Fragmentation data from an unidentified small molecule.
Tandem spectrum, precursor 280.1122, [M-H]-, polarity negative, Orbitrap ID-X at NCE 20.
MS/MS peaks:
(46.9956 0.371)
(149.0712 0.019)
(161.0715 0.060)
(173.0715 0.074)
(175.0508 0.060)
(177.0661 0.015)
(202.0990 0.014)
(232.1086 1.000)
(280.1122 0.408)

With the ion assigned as [M-H]-, the free molecule has mass 280.1122 + 1.0073 = 281.1195.
Candidates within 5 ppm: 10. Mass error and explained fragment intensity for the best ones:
C13H19N3O2S -1.1 ppm, 99%
C8H20ClN7S +1.9 ppm, 23%
C10H17F2N3O4 +2.7 ppm, 1%
C15H20ClNO2 +4.3 ppm, 1%
The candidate C13H19N3O2S wins on explained fragment intensity; error -1.1 ppm, RDBE 6.
Diagnostic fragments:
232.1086 C12H14N3O2-, loss of methanethiol (CH4S)
175.0508 C9H7N2O2-, loss of C4H11NS
173.0715 C10H9N2O-, loss of C3H9NOS
161.0715 C9H9N2O-, loss of C4H9NOS
46.9956 CH3S-, loss of C12H15N3O2
Our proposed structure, CNC(=O)c1cccc(NC(=O)C(N)CCSC)c1, matches the formula C13H19N3O2S.
